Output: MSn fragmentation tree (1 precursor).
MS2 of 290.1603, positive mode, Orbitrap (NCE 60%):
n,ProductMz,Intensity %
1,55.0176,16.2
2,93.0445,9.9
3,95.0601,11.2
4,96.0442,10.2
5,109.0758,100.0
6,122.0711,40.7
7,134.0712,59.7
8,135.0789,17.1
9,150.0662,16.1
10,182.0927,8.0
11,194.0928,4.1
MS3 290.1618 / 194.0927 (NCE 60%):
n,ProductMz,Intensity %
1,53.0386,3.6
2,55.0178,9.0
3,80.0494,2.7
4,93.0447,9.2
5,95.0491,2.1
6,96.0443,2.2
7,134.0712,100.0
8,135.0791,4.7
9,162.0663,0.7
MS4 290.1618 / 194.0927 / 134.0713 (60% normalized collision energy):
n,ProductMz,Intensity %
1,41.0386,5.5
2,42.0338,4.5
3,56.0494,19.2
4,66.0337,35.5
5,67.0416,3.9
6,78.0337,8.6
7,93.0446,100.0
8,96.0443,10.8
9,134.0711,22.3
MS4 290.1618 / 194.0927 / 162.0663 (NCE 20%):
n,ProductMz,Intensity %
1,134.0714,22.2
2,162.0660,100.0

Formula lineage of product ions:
C14H20N5O2+, minus C5H8N2 gives C9H12N3O2+, minus C2H4O2 gives C7H8N3+
C14H20N5O2+, minus C5H8N2 gives C9H12N3O2+, minus CH4O gives C8H8N3O+
Adduct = [M+H]+
Formula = C14H19N5O2
Smiles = COC(=O)C1CCc2nnc(Cn3nc(C)cc3C)n2C1
